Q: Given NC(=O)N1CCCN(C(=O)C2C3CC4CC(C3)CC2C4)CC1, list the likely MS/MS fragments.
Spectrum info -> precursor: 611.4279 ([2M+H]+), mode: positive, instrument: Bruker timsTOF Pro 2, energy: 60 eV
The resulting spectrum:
101.1078 : 100; 127.0867 : 4; 135.1171 : 77; 144.1138 : 60; 306.2179 : 21
CCS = 242.3
